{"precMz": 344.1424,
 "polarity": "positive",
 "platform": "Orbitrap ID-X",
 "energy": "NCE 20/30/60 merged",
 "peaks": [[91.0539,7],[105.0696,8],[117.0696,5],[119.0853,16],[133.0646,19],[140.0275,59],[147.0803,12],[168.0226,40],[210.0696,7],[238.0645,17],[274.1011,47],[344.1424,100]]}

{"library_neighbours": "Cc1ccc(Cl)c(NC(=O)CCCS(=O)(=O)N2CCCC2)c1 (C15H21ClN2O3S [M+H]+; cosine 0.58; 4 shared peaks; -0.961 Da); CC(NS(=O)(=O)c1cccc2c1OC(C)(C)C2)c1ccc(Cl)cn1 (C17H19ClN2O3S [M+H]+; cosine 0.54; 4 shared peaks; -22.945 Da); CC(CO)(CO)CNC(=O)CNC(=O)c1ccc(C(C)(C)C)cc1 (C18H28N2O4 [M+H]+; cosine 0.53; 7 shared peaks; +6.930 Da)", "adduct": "[M+H]+", "formula": "C18H21N3O2S", "smiles": "Cc1ccc(C(=O)CSc2ccc(NC(=O)C(C)C)nn2)c(C)c1"}
